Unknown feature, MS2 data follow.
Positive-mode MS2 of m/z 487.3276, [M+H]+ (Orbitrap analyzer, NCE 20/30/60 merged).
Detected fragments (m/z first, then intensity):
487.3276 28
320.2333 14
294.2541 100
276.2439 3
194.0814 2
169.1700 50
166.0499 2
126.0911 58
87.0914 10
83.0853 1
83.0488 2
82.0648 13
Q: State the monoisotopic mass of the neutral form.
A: 486.3206
Q: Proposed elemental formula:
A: C27H42N4O4
Q: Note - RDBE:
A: 9
Q: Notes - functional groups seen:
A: ester; amide; tertiary amine; piperidine; piperazine
Q: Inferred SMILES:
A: CCOC(=O)c1c(C)[nH]c(C(=O)N2CCC(CC(=O)N3CCN(C4CCCCC4)CC3)CC2)c1C
